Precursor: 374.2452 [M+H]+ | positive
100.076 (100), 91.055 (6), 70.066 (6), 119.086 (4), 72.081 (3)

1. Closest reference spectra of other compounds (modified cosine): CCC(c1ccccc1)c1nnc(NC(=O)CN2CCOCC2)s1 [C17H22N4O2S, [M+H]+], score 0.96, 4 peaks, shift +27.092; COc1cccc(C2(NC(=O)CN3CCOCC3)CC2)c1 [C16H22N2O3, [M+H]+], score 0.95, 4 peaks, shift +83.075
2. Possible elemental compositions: C21H31N3O3 (+3.7 ppm), C18H35N3O3S (-5.3 ppm), C18H33ClFN5 (-7.8 ppm); 27 CHNOPSFCl formulas within 10 ppm
3. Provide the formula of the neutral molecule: C21H31N3O3
4. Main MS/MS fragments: 119.086 C9H11+, 100.076 C5H10NO+, 72.081 C4H10N+, 70.066 C4H8N+
5. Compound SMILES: CC(C)(CC(=O)N1CCN(C(=O)CN2CCOCC2)CC1)c1ccccc1
6. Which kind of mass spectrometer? Bruker timsTOF Pro 2
7. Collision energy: 60 eV
8. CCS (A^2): 185.3
